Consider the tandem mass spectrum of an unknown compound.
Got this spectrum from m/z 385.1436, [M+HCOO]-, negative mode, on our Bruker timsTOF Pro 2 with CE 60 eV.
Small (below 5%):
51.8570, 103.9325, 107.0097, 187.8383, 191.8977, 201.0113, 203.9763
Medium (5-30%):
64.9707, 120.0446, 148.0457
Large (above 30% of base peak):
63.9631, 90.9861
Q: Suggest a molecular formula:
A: C16H24N2O4S
Q: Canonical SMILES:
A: CCC(NC(=O)NCC1CCS(=O)(=O)C1)c1ccc(OC)cc1
